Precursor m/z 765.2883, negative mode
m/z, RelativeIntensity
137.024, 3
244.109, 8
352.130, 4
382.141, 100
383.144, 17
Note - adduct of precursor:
[2M-H]-
Neutral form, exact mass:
383.1481
Molecular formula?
C20H21N3O5
Major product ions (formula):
382.141 C20H20N3O5-; 352.130 C19H18N3O4-; 244.109 C13H14N3O2-; 137.024 C7H5O3-
In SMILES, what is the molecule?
CC1C(=O)Nc2cc(C(=O)NCCOc3ccc4c(c3)OCO4)ccc2N1C
Which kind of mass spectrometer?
Bruker timsTOF Pro 2
Collision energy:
40 eV
CCS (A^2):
266.1
